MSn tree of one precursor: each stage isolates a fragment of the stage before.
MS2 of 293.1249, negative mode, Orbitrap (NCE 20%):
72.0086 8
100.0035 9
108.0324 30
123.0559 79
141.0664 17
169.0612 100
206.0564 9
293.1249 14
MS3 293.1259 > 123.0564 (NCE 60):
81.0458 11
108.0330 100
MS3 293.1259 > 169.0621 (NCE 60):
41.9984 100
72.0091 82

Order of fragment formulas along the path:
C13H17N4O4- -(C7H10N2O3)-> C6H7N2O-
C13H17N4O4- -(C6H8N2O)-> C7H9N2O3-
- Adduct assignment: [M-H]-
- Which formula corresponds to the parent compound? C13H18N4O4
- Resolved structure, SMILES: COc1ccc(NC(=O)NCC(=O)N2CCOCC2)cn1
